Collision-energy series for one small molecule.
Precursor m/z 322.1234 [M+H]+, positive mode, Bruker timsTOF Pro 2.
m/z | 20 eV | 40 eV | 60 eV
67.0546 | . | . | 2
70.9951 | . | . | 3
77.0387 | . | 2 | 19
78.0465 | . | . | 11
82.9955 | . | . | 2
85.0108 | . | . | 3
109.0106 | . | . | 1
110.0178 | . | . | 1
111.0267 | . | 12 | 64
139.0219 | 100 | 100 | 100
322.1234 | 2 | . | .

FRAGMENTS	139.0219 C7H7OS+; 111.0267 C6H7S+
FORMULA	C15H19N3O3S
SMILES	COC1CC(c2nc(C)no2)N(C(=O)c2cc(C)sc2C)C1
